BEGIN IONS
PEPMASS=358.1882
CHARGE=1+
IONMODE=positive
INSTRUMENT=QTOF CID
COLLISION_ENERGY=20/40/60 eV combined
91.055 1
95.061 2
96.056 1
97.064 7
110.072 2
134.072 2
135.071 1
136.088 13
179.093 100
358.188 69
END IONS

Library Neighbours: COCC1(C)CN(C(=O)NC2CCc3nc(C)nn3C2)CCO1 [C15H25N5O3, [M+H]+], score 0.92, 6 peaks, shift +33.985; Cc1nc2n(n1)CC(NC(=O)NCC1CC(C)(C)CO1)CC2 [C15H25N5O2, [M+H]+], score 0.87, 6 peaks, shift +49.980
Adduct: [M+H]+
Neutral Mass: 357.1801
Formula: C18H23N5O3
Fragments: 179.093 C8H11N4O+, 136.088 C7H10N3+, 97.064 C6H9O+
Smiles: Cc1nc2n(n1)CC(NC(=O)N1CCOC(c3cccc(O)c3)C1)CC2
